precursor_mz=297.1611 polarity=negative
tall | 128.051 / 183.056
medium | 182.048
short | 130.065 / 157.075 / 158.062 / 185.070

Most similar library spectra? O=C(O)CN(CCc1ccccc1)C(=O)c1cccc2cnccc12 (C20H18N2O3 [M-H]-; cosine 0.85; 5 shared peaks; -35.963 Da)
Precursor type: [M-H]-
Neutral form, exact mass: 298.1681
Assigned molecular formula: C18H22N2O2
Major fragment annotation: 183.056 C11H7N2O-, 158.062 C10H8NO-, 128.051 C9H6N-
Proposed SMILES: O=C(NCC1(O)CCCCCC1)c1cccc2ncccc12
State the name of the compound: N-[(1-hydroxycycloheptyl)methyl]quinoline-5-carboxamide
MS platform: Bruker timsTOF Pro 2
Collision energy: 40 eV
CCS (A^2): 176.0
